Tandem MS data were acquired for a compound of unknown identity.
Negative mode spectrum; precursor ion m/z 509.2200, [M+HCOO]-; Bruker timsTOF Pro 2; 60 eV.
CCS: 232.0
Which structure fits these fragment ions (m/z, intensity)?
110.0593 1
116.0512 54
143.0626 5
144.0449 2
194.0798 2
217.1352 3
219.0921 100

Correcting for [M+HCOO]-, the parent compound comes out at 509.2200 - 44.9982 = 464.2218 Da.
Mass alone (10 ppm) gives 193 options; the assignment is C29H28N4O2, error +1.2 ppm, RDBE 18.
Formulas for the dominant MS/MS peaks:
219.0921 C15H11N2-, loss of C15H18N2O4
143.0626 C9H7N2-, loss of C21H22N2O4
116.0512 C8H6N-, loss of C22H23N3O4
Parts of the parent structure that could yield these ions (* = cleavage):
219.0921 *c1cn(-c2ccccc2)nc1-c1ccccc1
Verdict: O=C(NCc1ccccc1)C1CCN(C(=O)c2cn(-c3ccccc3)nc2-c2ccccc2)CC1 (formula C29H28N4O2).
